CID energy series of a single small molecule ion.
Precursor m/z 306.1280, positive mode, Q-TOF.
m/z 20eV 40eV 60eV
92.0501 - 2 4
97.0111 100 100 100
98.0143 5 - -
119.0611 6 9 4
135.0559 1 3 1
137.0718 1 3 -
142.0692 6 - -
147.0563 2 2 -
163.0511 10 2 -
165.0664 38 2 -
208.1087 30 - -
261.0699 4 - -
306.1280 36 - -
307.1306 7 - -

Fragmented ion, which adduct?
[M+H]+
Which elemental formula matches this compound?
C15H19N3O2S
Resolved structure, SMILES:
C1(c2n[nH]cc2C(=O)N(CC)Cc2cccs2)CCOC1
Compound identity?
N-ethyl-3-(oxolan-3-yl)-N-[(thiophen-2-yl)methyl]-1H-pyrazole-4-carboxamide
